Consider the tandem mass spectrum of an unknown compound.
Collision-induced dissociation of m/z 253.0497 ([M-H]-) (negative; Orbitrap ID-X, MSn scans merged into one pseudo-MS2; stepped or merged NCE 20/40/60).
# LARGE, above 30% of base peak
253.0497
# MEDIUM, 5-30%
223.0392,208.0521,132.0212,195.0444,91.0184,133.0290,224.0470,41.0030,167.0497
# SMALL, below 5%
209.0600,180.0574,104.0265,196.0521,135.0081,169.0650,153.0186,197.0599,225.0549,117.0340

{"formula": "C15H10O4", "groups": "phenol; benzene ring", "name": "daidzein", "smiles": "O=c1c(-c2ccc(O)cc2)coc2cc(O)ccc12", "main_family": "Fabaceae"}
